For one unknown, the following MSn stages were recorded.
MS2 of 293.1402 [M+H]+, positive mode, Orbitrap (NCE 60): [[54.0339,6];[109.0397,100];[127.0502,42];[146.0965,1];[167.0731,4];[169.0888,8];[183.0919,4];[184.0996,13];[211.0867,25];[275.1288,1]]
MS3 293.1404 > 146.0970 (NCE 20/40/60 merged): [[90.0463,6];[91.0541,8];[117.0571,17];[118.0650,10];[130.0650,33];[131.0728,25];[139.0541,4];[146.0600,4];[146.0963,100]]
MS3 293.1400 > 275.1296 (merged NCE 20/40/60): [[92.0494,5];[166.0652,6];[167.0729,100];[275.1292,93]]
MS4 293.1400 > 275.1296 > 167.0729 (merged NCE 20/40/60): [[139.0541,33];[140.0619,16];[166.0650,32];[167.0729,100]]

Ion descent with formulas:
C17H17N4O+ -(H2O)-> C17H15N4+ -(C5H6N3)-> C12H9N+
FORMULA	C17H16N4O
SMILES	Cn1ccc(C(=O)Nc2ccc(Cc3ccncc3)cc2)n1
